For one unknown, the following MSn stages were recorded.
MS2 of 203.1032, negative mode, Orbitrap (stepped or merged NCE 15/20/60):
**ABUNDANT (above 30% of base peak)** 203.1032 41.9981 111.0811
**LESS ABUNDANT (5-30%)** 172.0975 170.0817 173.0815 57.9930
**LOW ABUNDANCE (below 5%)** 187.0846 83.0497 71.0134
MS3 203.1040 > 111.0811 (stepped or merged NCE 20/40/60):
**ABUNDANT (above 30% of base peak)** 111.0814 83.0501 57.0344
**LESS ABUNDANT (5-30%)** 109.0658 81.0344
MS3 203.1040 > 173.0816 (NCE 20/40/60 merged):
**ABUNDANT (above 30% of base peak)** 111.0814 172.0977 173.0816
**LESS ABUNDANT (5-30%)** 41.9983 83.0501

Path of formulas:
C8H15N2O4- -(CH4N2O3)-> C7H11O-
C8H15N2O4- -(H2N2)-> C8H13O4-
What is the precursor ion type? [M-H]-. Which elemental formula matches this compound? C8H16N2O4. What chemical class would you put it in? Carboxylic acids and derivatives / Carboxylic acid derivatives. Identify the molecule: Suberohydroxamic acid. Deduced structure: O=C(CCCCCCC(=O)NO)NO.
